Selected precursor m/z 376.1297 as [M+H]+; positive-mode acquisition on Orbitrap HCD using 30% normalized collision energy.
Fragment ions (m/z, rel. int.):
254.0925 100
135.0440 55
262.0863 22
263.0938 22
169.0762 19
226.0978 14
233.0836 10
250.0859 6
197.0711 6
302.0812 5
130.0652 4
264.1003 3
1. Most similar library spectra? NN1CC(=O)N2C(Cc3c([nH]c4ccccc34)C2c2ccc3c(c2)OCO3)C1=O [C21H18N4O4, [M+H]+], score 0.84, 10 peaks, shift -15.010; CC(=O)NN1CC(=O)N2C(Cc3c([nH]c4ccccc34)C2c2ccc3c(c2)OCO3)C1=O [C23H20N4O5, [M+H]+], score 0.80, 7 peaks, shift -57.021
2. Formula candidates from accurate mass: C10H22FN5O7S (+0.1 ppm), C21H17N3O4 (+1.4 ppm), C18H18FN3O5 (-1.7 ppm), C12H26ClN3O6S (-1.8 ppm), C15H19F2N3O6 (-4.7 ppm); 53 CHNOPSFCl formulas within 5 ppm
3. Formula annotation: C21H17N3O4
4. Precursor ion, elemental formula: C21H18N3O4+
5. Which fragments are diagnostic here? 130.0652 = indolylmethyl (quinolinium)
6. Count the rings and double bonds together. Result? 15
7. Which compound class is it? Organoheterocyclic compounds > Indoles and derivatives > Pyridoindoles
8. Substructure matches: lactam; benzene ring; indole; piperazine
9. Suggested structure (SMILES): O=C1NCC(=O)N2C1Cc1c([nH]c3ccccc13)C2c1ccc2c(c1)OCO2
10. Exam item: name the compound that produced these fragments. Nortadalafil
